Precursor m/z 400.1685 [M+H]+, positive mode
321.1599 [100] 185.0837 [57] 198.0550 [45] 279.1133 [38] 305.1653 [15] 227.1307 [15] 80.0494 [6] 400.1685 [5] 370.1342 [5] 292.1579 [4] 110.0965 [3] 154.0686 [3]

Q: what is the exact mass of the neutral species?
399.1617
Candidate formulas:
C11H23F2N9O3S (-0.1 ppm), C21H25N3O3S (-1.1 ppm), C16H25F4N3O2S (+2.2 ppm); 55 CHNOPSFCl formulas within 5 ppm
Anyone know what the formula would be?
C21H25N3O3S
Which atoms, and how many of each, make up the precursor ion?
C21H26N3O3S+
Top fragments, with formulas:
370.1342 C20H22N2O3S+; 321.1599 C20H21N2O2+; 305.1653 C20H21N2O+; 279.1133 C17H15N2O2+; 227.1307 C15H17NO+; 198.0550 C12H8NO2+; 185.0837 C12H11NO+; 80.0494 C5H6N+
Molecular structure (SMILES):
CN=S1(=O)CCCC2(CCCN2C(=O)c2cccc(Oc3ccccn3)c2)C1
Which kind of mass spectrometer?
Orbitrap ID-X
Collision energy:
NCE 30%
